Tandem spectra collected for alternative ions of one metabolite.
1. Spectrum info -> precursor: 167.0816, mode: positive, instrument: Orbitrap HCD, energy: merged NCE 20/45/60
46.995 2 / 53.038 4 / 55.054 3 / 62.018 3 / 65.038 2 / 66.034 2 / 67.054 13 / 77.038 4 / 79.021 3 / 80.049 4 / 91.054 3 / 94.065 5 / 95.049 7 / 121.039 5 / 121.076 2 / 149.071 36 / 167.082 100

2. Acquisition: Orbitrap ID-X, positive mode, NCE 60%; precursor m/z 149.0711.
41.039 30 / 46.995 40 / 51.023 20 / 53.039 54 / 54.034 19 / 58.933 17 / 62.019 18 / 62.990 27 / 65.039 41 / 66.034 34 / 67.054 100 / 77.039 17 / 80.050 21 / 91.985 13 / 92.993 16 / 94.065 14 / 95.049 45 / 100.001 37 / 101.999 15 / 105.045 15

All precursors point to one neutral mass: 166.0743 from 167.0816 as [M+H]+; 166.0744 from 149.0711 as [M+H-H2O]+.
Question: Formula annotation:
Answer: C8H10N2O2
Question: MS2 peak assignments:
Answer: from the [M+H-H2O]+ precursor, 105.045 C6H5N2+, 53.039 C4H5+, 41.039 C3H5+
Question: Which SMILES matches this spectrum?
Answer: c1(C(=O)O)n[nH]c2c1CCCC2
Question: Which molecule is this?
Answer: 4,5,6,7-Tetrahydro-1H-indazole-3-carboxylic acid
